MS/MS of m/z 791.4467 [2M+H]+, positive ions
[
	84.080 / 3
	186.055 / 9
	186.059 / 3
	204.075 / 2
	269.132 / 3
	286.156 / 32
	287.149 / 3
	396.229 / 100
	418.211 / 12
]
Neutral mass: 395.2209. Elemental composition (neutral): C23H29N3O3. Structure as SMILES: Cc1nc(C(=O)N2CCC(NC(=O)CC3CCCC3)CC2)c(-c2ccccc2)o1. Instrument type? Bruker timsTOF Pro 2. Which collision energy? stepped 20/40/60 eV. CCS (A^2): 279.1.
